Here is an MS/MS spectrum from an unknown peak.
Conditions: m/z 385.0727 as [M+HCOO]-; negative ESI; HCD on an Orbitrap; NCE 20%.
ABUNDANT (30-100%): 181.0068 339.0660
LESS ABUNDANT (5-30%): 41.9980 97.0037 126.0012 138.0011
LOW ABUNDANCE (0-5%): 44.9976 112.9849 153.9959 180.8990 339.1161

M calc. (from [M+HCOO]-): 385.0727 - 44.9982 = 340.0745 Da
Mass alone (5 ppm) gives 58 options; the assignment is C15H12N6O2S, error +0.7 ppm, RDBE 13.
Product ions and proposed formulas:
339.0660 C15H11N6O2S-, loss of formic acid from the adduct (CH2O2)
41.9980 CNO-, loss of C15H13N5O3S; cyanate
In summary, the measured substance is Cn1nnc2ccc(-c3noc(CNC(=O)c4cccs4)n3)cc21, of composition C15H12N6O2S.
